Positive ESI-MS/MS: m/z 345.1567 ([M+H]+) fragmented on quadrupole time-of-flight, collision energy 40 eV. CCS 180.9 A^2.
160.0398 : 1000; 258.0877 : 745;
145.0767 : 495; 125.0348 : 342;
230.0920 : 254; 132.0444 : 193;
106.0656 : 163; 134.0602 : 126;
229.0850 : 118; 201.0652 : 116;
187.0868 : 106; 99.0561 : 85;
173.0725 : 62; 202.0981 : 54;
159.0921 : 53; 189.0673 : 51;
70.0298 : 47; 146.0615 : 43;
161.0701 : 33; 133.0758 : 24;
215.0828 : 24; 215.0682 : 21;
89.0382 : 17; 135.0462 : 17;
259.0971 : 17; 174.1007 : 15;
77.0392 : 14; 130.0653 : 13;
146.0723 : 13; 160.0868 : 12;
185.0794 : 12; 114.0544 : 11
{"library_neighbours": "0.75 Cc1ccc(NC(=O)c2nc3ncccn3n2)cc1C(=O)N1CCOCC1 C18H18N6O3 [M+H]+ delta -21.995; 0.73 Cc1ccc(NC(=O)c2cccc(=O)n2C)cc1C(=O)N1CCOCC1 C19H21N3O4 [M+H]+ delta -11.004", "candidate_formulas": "C17H20N4O4 (+2.8 ppm), C9H25ClN8O2S (-4.5 ppm), C13H26ClFN2O5 (-5.8 ppm), C19H24ClF3 (-7.1 ppm); 62 CHNOPSFCl formulas within 10 ppm", "formula": "C17H20N4O4", "name": "3-methyl-N-[4-methyl-3-(morpholine-4-carbonyl)phenyl]-2-oxo-2,3-dihydro-1H-imidazole-4-carboxamide", "smiles": "Cc1ccc(NC(=O)c2c[nH]c(=O)n2C)cc1C(=O)N1CCOCC1"}
